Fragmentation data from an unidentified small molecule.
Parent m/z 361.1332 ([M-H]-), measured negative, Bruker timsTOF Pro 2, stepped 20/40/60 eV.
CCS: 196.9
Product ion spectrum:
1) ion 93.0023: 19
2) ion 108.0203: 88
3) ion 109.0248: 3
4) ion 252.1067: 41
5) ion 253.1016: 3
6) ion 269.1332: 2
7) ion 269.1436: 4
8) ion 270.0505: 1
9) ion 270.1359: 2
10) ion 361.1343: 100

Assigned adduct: [M-H]-. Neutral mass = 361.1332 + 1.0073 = 362.1405 Da.
Accurate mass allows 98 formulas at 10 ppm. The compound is C17H22N4O3S (-2.2 ppm, 9 rings plus double bonds).
With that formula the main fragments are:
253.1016 C12H17N2O2S-, loss of C5H4N2O
252.1067 C13H18NO2S-, loss of C4H3N3O
108.0203 C4H2N3O-, loss of C13H19NO2S
93.0023 C2H5O2S-, loss of C15H16N4O
Fragmentation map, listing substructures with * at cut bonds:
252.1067 *C1(c2ccccc2)CCN(S(=O)(=O)CC)CC1
108.0203 *C(=O)Nc1cn[nH]c1
93.0023 *S(=O)(=O)CC
Everything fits CCS(=O)(=O)N1CCC(C(=O)Nc2cn[nH]c2)(c2ccccc2)CC1, a C17H22N4O3S molecule.
